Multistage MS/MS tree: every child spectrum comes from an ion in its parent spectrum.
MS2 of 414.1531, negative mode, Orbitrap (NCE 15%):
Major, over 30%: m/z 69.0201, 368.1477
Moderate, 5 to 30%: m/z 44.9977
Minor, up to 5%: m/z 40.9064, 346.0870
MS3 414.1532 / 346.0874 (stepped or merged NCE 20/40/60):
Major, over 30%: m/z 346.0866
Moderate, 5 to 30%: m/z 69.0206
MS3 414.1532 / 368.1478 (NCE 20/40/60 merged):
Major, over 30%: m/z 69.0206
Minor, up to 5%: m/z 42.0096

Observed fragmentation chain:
C18H20N7O5-, minus CH2O2 gives C17H18N7O3-
ADDUCT	[M+HCOO]-
FORMULA	C17H19N7O3
SMILES	CC12CCC(=O)N1c1ccccc1C(=O)N2CC(=O)NCCn1ncnn1
